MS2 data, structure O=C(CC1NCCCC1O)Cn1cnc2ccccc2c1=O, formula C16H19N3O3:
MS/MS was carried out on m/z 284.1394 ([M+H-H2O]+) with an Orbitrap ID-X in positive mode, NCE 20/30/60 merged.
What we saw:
strong:
120.0804, 138.0910
medium:
95.0489, 110.0961, 121.0643, 284.1397
weak:
110.0599, 129.0440
